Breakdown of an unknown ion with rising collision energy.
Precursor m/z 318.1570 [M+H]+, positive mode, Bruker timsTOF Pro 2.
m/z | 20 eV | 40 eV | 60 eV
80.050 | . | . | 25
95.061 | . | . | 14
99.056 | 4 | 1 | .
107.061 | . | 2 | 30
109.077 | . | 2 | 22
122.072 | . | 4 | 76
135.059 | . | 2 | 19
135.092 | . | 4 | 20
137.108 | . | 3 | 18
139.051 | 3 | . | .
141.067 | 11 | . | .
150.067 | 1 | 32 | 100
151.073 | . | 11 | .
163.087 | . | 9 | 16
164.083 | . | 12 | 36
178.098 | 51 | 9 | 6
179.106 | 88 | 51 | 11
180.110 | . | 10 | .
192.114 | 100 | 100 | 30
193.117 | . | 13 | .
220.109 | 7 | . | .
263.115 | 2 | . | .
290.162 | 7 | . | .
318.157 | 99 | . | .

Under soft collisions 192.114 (C10H14N3O+) leads; under hard collisions 150.067 (C7H8N3O+) leads.
Q: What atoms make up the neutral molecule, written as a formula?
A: C15H19N5O3
Q: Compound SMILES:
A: CCn1nc2c(cc1=O)CN(CC(=O)Nc1cc(C)on1)CC2
